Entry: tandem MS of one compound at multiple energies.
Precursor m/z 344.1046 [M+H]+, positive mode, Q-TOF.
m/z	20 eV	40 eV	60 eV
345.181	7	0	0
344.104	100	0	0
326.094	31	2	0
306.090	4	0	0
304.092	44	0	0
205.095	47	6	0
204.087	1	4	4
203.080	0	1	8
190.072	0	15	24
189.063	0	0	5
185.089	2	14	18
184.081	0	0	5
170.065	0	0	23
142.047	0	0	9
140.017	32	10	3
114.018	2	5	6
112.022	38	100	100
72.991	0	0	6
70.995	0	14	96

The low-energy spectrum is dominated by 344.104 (C15H17F3N3OS+), the high-energy spectrum by 112.022 (C5H6NS+).
{"fragments": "326.094 C15H15F3N3S+, 304.092 C15H15FN3OS+, 205.095 C9H12F3N2+, 185.089 C9H11F2N2+, 140.017 C6H6NOS+, 112.022 C5H6NS+", "formula": "C15H16F3N3OS", "smiles": "Cc1nc(CC(=O)Nc2ccc(N(C)C)cc2C(F)(F)F)cs1"}
